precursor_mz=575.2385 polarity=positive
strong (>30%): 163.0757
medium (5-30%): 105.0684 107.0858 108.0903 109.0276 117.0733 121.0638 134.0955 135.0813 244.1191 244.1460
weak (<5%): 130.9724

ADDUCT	[2M+H]+
FORMULA	C16H17NO4
FRAGMENTS	163.0757 C10H11O2+; 135.0813 C9H11O+; 121.0638 C8H9O+; 109.0276 C6H5O2+; 107.0858 C8H11+
SMILES	o1c(C)ccc1C(=O)NC(C(=O)O)c1ccc(C)c(C)c1
INSTRUMENT	Bruker timsTOF Pro 2
COLLISION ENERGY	60 eV
CCS	238.8
